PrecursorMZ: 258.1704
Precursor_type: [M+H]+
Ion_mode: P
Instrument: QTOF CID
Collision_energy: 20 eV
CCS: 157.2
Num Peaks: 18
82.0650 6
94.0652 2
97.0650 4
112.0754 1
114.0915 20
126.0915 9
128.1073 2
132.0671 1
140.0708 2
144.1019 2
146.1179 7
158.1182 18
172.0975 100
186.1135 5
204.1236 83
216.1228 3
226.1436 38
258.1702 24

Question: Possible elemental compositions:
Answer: C13H23NO4 (+1.6 ppm), C14H19N5 (-3.6 ppm), C11H20FN5O (-8.0 ppm); 4 CHNOPSFCl formulas within 10 ppm
Question: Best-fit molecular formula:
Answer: C13H23NO4
Question: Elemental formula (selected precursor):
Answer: C13H24NO4+
Question: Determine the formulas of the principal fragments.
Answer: 226.1436 C12H20NO3+, 204.1236 C9H18NO4+, 172.0975 C8H14NO3+
Question: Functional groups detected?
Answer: amide, methoxy, pyrrolidine
Question: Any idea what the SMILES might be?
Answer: COCC1CC(OC)CN1C(=O)COCC1CC1
Question: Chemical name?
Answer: 2-(cyclopropylmethoxy)-1-[(2S,4R)-4-methoxy-2-(methoxymethyl)pyrrolidin-1-yl]ethan-1-one
